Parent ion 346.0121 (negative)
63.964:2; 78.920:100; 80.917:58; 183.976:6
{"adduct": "[M-H]-", "formula": "C13H18BrNO3S", "diagnostic_ions": "78.920 = bromide", "groups": "aniline nitrogen, sulfonamide, benzene ring, aryl bromide", "smiles": "Cc1cc(Br)ccc1NS(=O)(=O)CC1CCCCO1", "instrument": "Bruker timsTOF Pro 2", "collision_energy": "60 eV", "ccs": "171.5"}
